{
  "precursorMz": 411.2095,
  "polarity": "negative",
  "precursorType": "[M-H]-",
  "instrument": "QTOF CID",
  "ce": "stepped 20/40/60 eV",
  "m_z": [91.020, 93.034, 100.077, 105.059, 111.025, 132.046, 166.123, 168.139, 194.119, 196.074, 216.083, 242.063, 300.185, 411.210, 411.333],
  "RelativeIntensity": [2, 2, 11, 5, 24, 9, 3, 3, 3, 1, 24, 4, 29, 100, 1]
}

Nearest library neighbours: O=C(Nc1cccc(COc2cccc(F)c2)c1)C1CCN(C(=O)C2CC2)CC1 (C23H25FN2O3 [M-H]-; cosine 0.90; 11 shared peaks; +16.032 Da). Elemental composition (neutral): C24H29FN2O3. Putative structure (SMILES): CC(C)(C)C(=O)N1CCC(C(=O)Nc2cccc(COc3cccc(F)c3)c2)CC1. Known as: 1-(2,2-dimethylpropanoyl)-N-{3-[(3-fluorophenoxy)methyl]phenyl}piperidine-4-carboxamide.
